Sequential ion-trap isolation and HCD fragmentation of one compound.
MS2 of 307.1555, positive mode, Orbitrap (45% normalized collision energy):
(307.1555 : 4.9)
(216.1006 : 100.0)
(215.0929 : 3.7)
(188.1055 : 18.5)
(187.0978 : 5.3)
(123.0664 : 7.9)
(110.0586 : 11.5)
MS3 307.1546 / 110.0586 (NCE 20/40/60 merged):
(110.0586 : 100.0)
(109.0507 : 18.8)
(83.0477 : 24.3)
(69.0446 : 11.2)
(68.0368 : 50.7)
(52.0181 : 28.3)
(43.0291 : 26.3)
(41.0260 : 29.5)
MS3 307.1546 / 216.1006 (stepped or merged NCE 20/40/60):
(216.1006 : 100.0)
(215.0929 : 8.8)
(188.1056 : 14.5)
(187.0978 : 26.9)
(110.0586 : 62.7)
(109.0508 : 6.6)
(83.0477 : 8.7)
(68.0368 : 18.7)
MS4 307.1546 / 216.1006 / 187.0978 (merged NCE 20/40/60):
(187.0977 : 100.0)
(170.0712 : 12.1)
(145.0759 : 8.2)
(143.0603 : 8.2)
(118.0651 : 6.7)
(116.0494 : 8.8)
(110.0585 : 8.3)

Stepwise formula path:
C18H19N4O+, minus C14H13O gives C4H6N4+
C18H19N4O+, minus C7H7 gives C11H12N4O+, minus CHO gives C10H11N4+
ADDUCT	[M+H]+
FORMULA	C18H18N4O
SMILES	Nc1ncc(Cc2ccc(OCc3ccccc3)cc2)c(N)n1
